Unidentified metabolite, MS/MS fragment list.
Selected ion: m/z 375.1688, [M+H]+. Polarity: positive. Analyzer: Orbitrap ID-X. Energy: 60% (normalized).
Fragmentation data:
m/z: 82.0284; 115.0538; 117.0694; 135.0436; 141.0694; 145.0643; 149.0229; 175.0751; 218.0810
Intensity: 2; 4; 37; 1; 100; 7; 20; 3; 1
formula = C23H22N2O3
smiles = O=C(NCc1cccc2ccccc12)N1CCC(c2ccc3c(c2)OCO3)C1
